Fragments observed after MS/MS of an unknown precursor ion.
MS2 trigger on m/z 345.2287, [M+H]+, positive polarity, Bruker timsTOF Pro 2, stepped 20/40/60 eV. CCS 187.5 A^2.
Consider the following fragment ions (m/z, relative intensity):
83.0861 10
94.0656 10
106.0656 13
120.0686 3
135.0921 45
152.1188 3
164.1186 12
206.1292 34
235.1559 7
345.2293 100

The [M+H]+ assignment implies a neutral mass of 345.2287 - 1.0073 = 344.2214 Da.
formula_candidates=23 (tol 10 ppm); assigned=C19H28N4O2; error=+0.6 ppm; rdbe=8
Annotated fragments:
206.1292 C11H16N3O+, loss of C8H13NO
164.1186 C9H14N3+, loss of C10H15NO2
135.0921 C8H11N2+, loss of C11H18N2O2
106.0656 C7H8N+, loss of C12H21N3O2
83.0861 C6H11+, loss of C13H18N4O2
Matched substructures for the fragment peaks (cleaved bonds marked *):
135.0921 *Cc1cccc(N(C)C)n1
83.0861 *C1CCCCC1
The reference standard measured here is 1-cyclohexanecarbonyl-N-{[6-(dimethylamino)pyridin-2-yl]methyl}azetidine-3-carboxamide, C19H28N4O2, CN(C)c1cccc(CNC(=O)C2CN(C(=O)C3CCCCC3)C2)n1.
